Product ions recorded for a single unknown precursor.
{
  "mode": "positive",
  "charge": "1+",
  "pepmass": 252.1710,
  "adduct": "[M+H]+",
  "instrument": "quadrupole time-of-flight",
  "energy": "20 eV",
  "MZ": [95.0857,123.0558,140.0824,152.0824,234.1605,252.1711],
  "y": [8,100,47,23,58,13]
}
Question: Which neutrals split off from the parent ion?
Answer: H2O (water) to 234.1605
Question: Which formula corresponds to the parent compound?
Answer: C13H21N3O2
Question: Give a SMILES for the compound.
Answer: Cc1cc(C(=O)NCC2CCCCC2O)nn1C
